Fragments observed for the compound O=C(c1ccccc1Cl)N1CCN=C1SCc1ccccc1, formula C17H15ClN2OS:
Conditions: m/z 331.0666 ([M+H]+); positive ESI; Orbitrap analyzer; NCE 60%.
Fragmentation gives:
moz:139.0055 | rel:15
moz:138.9941 | rel:99
moz:129.0098 | rel:4
moz:91.0538 | rel:100
moz:65.0382 | rel:3
